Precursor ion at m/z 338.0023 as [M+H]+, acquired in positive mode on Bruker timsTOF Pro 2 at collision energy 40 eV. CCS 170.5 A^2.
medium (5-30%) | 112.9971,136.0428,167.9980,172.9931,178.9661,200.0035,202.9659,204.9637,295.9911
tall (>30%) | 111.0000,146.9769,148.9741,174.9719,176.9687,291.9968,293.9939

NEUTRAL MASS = 336.9942
FORMULA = C12H13Cl2NO4S
SMILES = C1CN(C(C(=O)O)c2cccc(Cl)c2Cl)CCS1(=O)=O
